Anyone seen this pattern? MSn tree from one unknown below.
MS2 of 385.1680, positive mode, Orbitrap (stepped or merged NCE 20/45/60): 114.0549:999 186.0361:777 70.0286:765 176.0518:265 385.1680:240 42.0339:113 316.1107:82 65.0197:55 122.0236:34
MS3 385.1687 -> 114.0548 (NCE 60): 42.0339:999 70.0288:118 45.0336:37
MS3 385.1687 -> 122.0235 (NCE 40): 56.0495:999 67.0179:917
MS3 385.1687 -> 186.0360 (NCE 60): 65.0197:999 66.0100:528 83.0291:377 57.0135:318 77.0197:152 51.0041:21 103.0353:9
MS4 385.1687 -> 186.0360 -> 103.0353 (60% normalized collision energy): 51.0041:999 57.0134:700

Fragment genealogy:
C17H23F2N4O4+ -(C12H15F2N3O2)-> C5H8NO2+
C17H23F2N4O4+ -(C11H19F2N3O2)-> C6H4NO2+
C17H23F2N4O4+ -(C9H17N3O2)-> C8H6F2NO2+
Question: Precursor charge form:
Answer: [M+H]+
Question: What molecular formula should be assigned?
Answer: C17H22F2N4O4
Question: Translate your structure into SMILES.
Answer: O=C(c1ccnc(OCC(F)F)c1)N1CCN(C(=O)N2CCOCC2)CC1
